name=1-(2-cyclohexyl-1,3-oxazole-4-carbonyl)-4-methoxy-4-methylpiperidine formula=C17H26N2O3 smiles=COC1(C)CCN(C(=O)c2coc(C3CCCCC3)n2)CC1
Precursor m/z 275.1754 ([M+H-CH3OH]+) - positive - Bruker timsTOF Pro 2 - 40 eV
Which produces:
m/z 81.0705 -- 5 [C6H9+] | 83.0857 -- 4 [C6H11+] | 93.0690 -- 6 [C7H9+] | 95.0861 -- 32 [C7H11+] | 96.0072 -- 26 [C4H2NO2+] | 97.0777 -- 3 | 135.0439 -- 12 [C8H7O2+] | 150.0926 -- 17 [C9H12NO+] | 178.0867 -- 100 [C10H12NO2+]
CCS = 169.1
